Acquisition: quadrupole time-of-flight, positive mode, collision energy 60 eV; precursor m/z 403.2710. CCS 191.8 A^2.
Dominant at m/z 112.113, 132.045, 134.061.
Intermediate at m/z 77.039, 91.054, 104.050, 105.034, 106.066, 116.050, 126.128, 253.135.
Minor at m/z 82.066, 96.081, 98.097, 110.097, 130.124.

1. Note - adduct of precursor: [M+H]+
2. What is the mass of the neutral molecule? 402.2631
3. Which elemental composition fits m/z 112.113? C7H14N+
4. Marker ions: 105.034 = benzoyl, 77.039 = phenyl
5. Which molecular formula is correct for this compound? C22H34N4O3
6. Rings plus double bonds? 8
7. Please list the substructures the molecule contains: amide, tertiary amine, aniline nitrogen, benzene ring, piperidine, morpholine
8. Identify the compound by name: 2-[(2-{4-[2-(2,6-dimethylmorpholin-4-yl)ethyl]piperidin-1-yl}-2-oxoethyl)amino]benzamide
9. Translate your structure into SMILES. CC1CN(CCC2CCN(C(=O)CNc3ccccc3C(N)=O)CC2)CC(C)O1
